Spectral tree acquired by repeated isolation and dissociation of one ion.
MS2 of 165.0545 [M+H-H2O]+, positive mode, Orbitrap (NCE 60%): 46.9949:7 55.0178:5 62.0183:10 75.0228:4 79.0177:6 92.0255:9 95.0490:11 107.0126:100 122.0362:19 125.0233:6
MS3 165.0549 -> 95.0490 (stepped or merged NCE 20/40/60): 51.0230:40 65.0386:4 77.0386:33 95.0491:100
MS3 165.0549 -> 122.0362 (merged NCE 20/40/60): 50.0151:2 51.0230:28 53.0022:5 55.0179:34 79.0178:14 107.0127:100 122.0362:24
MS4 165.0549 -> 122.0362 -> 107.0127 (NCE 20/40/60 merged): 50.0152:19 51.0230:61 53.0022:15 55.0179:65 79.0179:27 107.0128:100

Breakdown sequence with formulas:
C9H9O3+ -(C3H2O2)-> C6H7O+
C9H9O3+ -(C2H3O)-> C7H6O2+ -(CH3)-> C6H3O2+
Formula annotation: C9H10O4. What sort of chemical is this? Benzoic acids and derivatives. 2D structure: COc1cccc(OC)c1C(=O)O. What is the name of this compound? 2,6-DIMETHOXYBENZOIC ACID.
